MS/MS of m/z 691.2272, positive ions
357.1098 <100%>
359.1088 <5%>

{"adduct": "[2M+Na]+", "formula": "C16H19ClN4O2", "instrument": "Bruker timsTOF Pro 2", "collision_energy": "20 eV", "ccs": "262.7"}
